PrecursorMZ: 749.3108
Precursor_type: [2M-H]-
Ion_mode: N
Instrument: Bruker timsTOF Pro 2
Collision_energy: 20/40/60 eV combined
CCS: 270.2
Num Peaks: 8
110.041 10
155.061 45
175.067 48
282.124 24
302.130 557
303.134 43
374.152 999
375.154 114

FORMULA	C19H22FN3O4
GROUPS	carboxylic acid; amide; benzene ring; pyrazole; aryl fluoride
SMILES	Cc1c(C(=O)N(CCC(=O)O)C2CCOCC2)cnn1-c1ccccc1F
